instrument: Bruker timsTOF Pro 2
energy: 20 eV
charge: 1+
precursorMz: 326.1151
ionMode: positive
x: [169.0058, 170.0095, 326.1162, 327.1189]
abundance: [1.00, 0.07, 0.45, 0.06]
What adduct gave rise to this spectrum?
[M+H]+
What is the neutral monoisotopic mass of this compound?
325.1081
State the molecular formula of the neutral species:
C16H20ClNO4
Tentative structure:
COc1cc(Cl)ccc1C(=O)N1CCCC(CCC(=O)O)C1
What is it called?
3-[1-(4-chloro-2-methoxybenzoyl)piperidin-3-yl]propanoic acid
